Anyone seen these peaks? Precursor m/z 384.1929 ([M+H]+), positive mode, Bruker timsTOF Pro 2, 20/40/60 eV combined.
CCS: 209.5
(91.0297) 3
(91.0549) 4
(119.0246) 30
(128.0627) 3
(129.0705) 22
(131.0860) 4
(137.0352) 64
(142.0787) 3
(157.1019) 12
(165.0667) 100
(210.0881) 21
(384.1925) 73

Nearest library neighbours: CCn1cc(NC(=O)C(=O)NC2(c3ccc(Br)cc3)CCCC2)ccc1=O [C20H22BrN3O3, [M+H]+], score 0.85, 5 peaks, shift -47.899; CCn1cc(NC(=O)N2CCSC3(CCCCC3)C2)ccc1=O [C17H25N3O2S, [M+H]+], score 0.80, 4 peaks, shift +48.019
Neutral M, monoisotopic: 383.1845
What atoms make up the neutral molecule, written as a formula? C21H25N3O4
Annotated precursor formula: C21H26N3O4+
Annotated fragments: 165.0667 C8H9N2O2+, 137.0352 C6H5N2O2+, 119.0246 C6H3N2O+
Any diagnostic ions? 91.0549 = benzyl/tropylium
Identify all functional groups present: amide; benzene ring; pyridine
SMILES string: CCn1cc(NC(=O)C(=O)NC(CC2CCOC2)c2ccccc2)ccc1=O
Name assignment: N-(1-ethyl-6-oxo-1,6-dihydropyridin-3-yl)-N'-[2-(oxolan-3-yl)-1-phenylethyl]ethanediamide
